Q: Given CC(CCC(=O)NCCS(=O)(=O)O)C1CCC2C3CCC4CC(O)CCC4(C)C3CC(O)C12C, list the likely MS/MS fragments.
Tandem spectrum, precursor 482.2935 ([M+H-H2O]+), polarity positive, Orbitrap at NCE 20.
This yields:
**STRONG, >30%** 126.022	256.022
**MEDIUM, 5-30%** 149.023	156.011	175.147	208.065	339.269	404.039	464.284
